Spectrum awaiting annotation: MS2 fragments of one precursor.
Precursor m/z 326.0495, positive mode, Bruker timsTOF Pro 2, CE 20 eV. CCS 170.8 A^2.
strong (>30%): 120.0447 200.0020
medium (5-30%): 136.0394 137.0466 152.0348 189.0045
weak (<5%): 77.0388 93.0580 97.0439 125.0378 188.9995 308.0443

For [M+H]+ the neutral molecule weighs 326.0495 - 1.0073 = 325.0422.
Accurate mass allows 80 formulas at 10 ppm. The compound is C14H12FNO5S (+0.6 ppm, 9 rings plus double bonds).
Fragment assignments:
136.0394 C7H6NO2+, loss of C7H7FO3S
120.0447 C7H6NO+, loss of C7H7FO4S
Annotated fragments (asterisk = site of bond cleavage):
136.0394 *Nc1ccc(C(=O)O)cc1
120.0447 *Nc1ccc(C(*)=O)cc1
Identification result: 4-(5-fluoro-2-methoxybenzenesulfonamido)benzoic acid (C14H12FNO5S) with SMILES O(C)c1ccc(F)cc1S(=O)(=O)Nc1ccc(C(=O)O)cc1.
